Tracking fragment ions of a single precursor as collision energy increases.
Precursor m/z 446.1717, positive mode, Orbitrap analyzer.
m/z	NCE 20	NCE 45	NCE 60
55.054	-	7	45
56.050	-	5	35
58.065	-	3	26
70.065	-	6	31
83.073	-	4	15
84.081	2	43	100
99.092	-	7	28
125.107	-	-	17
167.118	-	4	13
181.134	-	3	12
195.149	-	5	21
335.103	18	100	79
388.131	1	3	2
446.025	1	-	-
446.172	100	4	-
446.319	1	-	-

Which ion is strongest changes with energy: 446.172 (C20H27F3N3O3S+) at the low end, 84.081 (C5H10N+) at the high end.
adduct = [M+H]+
formula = C20H26F3N3O3S
smiles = O=C1C(N2CCCN(S(=O)(=O)c3ccccc3C(F)(F)F)CC2)CCN1CC1CC1
